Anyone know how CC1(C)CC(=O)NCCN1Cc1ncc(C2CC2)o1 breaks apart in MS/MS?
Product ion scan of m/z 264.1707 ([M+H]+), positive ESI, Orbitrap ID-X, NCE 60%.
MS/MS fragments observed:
intense (>30%):
67.0543 [C5H7+] / 126.0917 [C7H12NO+]
moderate (5-30%):
44.0496 [C2H6N+] / 55.0543 [C4H7+] / 65.0387 [C5H5+] / 69.0336 [C4H5O+] / 82.0653 [C5H8N+] / 83.0493 [C5H7O+] / 86.0602 [C4H8NO+] / 99.0555 [C4H7N2O+] / 122.0604 [C7H8NO+]
faint (<5%):
41.0387 [C3H5+]
